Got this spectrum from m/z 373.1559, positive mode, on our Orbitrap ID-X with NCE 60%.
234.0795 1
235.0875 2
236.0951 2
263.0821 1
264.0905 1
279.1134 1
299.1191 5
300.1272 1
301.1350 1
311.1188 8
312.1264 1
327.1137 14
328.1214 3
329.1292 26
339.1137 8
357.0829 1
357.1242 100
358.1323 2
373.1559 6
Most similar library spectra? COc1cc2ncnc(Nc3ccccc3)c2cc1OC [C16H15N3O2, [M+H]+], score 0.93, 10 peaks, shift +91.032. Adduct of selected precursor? [M+H]+. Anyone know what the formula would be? C23H20N2O3. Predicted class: Benzenoids > Benzene and substituted derivatives > Diphenylethers. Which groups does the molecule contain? methoxy, aniline nitrogen, benzene ring, pyridine. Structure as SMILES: COc1cc2nccc(Nc3cccc(Oc4ccccc4)c3)c2cc1OC.
